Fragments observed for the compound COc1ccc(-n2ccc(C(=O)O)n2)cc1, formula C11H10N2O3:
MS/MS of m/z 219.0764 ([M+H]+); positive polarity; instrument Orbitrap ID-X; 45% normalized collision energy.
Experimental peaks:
mz,intensity
118.065,8
130.052,38
142.052,43
146.060,8
158.047,100
159.055,8
201.066,16
219.076,40
